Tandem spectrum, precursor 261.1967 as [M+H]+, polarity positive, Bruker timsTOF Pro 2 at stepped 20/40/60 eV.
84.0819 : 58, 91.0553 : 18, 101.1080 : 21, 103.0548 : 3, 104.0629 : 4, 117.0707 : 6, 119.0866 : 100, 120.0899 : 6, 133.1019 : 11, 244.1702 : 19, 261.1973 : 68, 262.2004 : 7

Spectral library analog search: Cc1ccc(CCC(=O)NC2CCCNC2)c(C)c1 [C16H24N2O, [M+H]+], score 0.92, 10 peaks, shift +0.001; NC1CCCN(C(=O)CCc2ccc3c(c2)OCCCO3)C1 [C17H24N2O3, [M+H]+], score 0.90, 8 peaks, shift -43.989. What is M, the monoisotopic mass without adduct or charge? 260.1889. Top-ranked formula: C16H24N2O. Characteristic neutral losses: H3N (ammonia) to 244.1702. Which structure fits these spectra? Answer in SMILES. Cc1ccc(CCC(=O)N2CCC(N)CC2)c(C)c1.
